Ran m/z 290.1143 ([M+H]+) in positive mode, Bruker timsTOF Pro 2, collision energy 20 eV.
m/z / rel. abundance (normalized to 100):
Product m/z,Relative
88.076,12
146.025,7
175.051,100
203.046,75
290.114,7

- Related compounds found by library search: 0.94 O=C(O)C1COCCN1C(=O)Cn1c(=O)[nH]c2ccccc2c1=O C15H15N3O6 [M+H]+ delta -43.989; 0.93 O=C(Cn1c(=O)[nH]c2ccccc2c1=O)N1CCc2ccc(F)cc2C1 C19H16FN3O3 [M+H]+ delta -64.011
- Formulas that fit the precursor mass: C14H15N3O4 (+2.7 ppm), C8H17F2N3O6 (-5.3 ppm), C13H18F2NO2P (+9.3 ppm); 33 CHNOPSFCl formulas within 10 ppm
- Elemental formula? C14H15N3O4
- Top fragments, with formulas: 203.046 C10H7N2O3+; 175.051 C9H7N2O2+; 146.025 C8H4NO2+; 88.076 C4H10NO+
- Structure, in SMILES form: O=C(Cn1c(=O)[nH]c2ccccc2c1=O)N1CCOCC1
